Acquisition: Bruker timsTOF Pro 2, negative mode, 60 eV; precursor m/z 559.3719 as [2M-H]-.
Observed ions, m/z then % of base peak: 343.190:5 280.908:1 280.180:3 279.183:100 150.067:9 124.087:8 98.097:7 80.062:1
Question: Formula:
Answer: C14H24N4O2
Question: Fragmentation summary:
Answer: 279.183 C14H23N4O2-; 150.067 C7H8N3O-; 124.087 C6H10N3-; 98.097 C6H12N-
Question: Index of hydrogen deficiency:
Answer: 5
Question: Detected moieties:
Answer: urea, morpholine, pyrazole
Question: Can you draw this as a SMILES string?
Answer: n1(C)nc(CC)cc1NC(=O)N1CCOC(C)(CC)C1
